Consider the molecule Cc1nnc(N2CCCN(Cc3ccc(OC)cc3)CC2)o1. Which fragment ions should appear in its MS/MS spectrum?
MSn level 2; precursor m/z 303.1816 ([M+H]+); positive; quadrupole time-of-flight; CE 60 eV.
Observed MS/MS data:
121.0652 (100, C8H9O+), 77.0394 (24, C6H5+), 91.0546 (23, C7H7+), 78.0471 (22, C6H6+), 106.0420 (6)
